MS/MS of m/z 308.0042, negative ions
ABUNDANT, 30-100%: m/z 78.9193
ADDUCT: [M-H]-
FORMULA: C12H12BrN3O2
FRAGMENTS: 78.9193 Br-
SMILES: O=C(Nc1cc(Br)c2cc[nH]c2n1)C1CCCO1
INSTRUMENT: Bruker timsTOF Pro 2
COLLISION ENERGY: 60 eV
CCS: 160.8
